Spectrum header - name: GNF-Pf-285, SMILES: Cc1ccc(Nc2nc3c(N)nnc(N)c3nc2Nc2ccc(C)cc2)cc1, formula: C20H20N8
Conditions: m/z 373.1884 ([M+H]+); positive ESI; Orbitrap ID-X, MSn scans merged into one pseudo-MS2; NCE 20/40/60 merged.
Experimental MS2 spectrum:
5–30 %:
373.1882 [C20H21N8+]; 214.1087; 239.1039; 240.0991; 133.0759; 91.0541 [C7H7+]; 357.1569 [C19H17N8+]
> 30 %:
256.1303
